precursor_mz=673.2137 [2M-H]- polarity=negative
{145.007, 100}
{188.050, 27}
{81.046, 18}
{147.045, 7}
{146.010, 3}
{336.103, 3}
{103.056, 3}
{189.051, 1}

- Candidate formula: C15H19N3O4S
- Resolved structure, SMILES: CCN(C(Cc1ccccc1)C(=O)O)S(=O)(=O)c1cnn(C)c1
- Instrument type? Bruker timsTOF Pro 2
- CE: 60 eV
- CCS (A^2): 244.4
